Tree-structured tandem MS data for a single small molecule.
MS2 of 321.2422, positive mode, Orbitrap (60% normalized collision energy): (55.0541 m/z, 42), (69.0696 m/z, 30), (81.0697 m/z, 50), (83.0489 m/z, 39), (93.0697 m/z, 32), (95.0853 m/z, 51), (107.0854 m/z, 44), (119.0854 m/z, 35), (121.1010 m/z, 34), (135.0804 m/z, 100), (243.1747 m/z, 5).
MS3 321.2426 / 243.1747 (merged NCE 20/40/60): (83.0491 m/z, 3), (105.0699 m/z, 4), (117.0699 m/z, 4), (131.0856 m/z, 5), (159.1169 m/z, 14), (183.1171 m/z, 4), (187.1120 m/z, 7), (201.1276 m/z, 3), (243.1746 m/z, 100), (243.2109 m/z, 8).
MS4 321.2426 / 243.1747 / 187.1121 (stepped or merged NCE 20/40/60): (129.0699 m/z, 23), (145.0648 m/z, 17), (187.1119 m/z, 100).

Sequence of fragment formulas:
C20H33O3+, minus C3H10O2 gives C17H23O+, minus C4H8 gives C13H15O+
Precursor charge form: [M+H]+
Q: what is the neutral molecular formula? C20H32O3
What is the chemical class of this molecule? Diterpenoids
Annotation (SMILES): C(C(=O)O)C(C)CCC1(C)C(C)CCC2(C)C(C)=CC(=O)CC21
Identified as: DITERPENE DERIV 329
Usual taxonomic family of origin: Asteraceae
